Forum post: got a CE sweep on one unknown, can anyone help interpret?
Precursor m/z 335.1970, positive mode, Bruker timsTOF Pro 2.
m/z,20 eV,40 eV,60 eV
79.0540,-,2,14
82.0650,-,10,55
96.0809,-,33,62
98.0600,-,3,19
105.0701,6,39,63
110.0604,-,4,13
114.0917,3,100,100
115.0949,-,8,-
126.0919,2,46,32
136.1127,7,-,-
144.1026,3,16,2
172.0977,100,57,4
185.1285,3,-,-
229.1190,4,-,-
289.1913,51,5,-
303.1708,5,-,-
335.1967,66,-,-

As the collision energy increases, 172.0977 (C8H14NO3+) gives way to 114.0917 (C6H12NO+) as the dominant ion.
The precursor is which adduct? [M+H]+
Write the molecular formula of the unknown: C18H26N2O4
Which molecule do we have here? 2-(methoxymethyl)-1-({methyl[(2-methylphenyl)methyl]carbamoyl}methyl)pyrrolidine-2-carboxylic acid
Q: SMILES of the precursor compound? COCC1(C(=O)O)CCCN1CC(=O)N(C)Cc1ccccc1C
